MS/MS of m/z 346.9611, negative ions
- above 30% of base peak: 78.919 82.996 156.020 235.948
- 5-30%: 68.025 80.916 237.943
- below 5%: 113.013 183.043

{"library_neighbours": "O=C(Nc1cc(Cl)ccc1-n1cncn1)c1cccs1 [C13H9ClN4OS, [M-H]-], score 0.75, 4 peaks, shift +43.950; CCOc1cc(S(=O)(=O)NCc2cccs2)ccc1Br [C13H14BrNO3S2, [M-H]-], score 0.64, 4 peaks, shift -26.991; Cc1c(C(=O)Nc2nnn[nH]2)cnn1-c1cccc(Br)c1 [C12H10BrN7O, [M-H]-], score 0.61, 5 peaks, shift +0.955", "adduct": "[M-H]-", "formula": "C13H9BrN4OS", "fragments": "82.996 C4H3S-, 78.919 Br-, 68.025 C2H2N3-", "groups": "amide, benzene ring, thiophene, aryl bromide", "smiles": "O=C(Nc1cc(Br)ccc1-n1cncn1)c1cccs1", "instrument": "Bruker timsTOF Pro 2", "collision_energy": "60 eV", "ccs": "165.8"}
